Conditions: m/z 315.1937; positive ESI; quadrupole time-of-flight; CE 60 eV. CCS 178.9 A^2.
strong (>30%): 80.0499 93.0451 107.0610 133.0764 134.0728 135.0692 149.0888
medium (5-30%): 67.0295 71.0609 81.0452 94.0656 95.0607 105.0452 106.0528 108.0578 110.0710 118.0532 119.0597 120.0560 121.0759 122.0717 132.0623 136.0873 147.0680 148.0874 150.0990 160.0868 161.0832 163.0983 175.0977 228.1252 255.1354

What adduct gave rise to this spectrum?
[M+H]+
Candidate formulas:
C16H22N6O (+2.9 ppm), C10H24F2N6O3 (-4.4 ppm), C21H24F2 (+5.8 ppm), C11H28FN4O3P (-6.0 ppm), C13H28F2N2O2S (+7.9 ppm); 23 CHNOPSFCl formulas within 10 ppm
State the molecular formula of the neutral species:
C16H22N6O
Product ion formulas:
163.0983 C8H11N4+; 134.0728 C7H8N3+; 133.0764 C8H9N2+; 118.0532 C7H6N2+; 107.0610 C6H7N2+; 93.0451 C5H5N2+; 80.0499 C5H6N+; 67.0295 C3H3N2+
Structure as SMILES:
Cn1cc(C2(C)CN(c3cc(NC4CC4)ncn3)CCO2)cn1
